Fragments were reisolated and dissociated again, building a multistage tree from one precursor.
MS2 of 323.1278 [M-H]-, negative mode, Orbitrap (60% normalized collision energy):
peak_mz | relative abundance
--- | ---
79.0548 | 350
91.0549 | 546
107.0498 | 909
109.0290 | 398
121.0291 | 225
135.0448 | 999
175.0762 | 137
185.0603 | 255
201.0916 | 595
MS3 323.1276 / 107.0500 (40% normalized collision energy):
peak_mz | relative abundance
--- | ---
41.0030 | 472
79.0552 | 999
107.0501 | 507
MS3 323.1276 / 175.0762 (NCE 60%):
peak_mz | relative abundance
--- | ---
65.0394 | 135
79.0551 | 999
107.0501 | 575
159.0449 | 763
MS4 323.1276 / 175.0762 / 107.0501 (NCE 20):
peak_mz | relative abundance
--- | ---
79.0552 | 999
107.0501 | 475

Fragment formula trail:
C20H19O4-, minus C13H12O3 gives C7H7O-
C20H19O4-, minus C9H8O2 gives C11H11O2-, minus C4H4O gives C7H7O-
formula	C20H20O4
class	Isoflavonoids / Pyranoisoflavonoids
smiles	CC1(C)C=Cc2c(ccc3c2OCC(c2ccc(O)cc2O)C3)O1
name	Glabridin
main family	Fabaceae
